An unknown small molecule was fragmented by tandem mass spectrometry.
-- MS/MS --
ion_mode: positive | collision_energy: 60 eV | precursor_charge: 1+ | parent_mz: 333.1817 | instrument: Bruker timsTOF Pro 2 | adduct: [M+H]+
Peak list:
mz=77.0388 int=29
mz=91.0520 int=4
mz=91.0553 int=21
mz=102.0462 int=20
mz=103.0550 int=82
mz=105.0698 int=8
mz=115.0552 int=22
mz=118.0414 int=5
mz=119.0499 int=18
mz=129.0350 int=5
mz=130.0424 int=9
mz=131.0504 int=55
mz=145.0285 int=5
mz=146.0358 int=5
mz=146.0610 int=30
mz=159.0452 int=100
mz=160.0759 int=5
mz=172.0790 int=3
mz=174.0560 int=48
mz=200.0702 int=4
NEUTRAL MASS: 332.1736
PRECURSOR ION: C18H25N2O4+
FRAGMENTS: 174.0560 C10H8NO2+, 159.0452 C10H7O2+, 146.0610 C9H8NO+, 131.0504 C9H7O+, 103.0550 C8H7+
DIAGNOSTIC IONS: 77.0388 = phenyl
FORMULA: C18H24N2O4
RDBE: 8
GROUPS: amide; methoxy; benzene ring; furan
SMILES: COCc1c(C(=O)N(C)CC(=O)NC(C)(C)C)oc2ccccc12
